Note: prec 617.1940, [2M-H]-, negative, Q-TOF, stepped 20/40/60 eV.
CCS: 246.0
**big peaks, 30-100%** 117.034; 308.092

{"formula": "C18H15NO4", "smiles": "O=C(O)c1ccc(CCNC(=O)c2coc3ccccc23)cc1"}
